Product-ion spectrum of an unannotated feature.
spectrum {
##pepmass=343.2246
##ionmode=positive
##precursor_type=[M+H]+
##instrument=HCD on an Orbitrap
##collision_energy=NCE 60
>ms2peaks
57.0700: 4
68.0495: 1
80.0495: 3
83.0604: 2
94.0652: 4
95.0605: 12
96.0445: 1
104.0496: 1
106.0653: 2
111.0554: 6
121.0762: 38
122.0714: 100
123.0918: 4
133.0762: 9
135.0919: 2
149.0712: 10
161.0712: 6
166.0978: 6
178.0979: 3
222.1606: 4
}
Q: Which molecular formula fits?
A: C18H26N6O
Q: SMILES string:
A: Cc1cnc(NCC2CC(=O)N(C(C)(C)C)C2c2cnn(C)c2)nc1
